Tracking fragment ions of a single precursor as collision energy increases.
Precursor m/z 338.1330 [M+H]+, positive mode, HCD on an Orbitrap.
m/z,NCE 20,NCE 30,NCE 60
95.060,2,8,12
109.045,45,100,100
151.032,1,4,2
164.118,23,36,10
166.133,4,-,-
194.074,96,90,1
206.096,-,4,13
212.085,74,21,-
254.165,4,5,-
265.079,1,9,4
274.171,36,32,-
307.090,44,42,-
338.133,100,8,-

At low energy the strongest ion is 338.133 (C16H21FN3O2S+), but at high energy 109.045 (C7H6F+) outgrows it.
1. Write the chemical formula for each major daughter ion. 307.090 C15H16FN2O2S+, 212.085 C9H14N3OS+, 194.074 C9H12N3S+, 164.118 C9H14N3+, 109.045 C7H6F+, 95.060 C5H7N2+
2. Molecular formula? C16H20FN3O2S
3. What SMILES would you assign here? c1ccc(CS(=O)(=O)N2CCCC(c3ccn(C)n3)C2)c(F)c1
